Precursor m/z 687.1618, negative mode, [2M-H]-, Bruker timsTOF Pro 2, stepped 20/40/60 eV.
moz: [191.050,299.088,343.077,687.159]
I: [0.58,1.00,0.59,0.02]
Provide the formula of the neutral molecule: C14H17FN2O5S. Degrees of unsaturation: 7. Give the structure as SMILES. Cc1cc(C(=O)O)c(F)c(S(=O)(=O)N2CCC(=O)N(C)CC2)c1. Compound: 2-fluoro-5-methyl-3-[(4-methyl-5-oxo-1,4-diazepan-1-yl)sulfonyl]benzoic acid.
